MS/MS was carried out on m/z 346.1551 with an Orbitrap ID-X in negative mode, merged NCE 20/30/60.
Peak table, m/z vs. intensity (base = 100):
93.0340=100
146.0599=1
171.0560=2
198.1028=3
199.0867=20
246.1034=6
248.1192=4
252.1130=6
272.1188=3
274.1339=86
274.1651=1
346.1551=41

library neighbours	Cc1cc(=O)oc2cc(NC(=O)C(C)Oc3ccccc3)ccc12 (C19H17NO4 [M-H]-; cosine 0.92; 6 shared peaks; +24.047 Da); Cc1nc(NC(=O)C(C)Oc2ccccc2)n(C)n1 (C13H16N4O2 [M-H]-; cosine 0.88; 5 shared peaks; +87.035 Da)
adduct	[M-H]-
formula	C21H21N3O2
fragments	274.1339 C18H16N3-; 252.1130 C15H14N3O-; 248.1192 C16H14N3-; 246.1034 C16H12N3-; 93.0340 C6H5O-
groups	amide; benzene ring; imidazole
smiles	CC(Oc1ccccc1)C(=O)Nc1cccc(-c2cnc3n2CCC3)c1
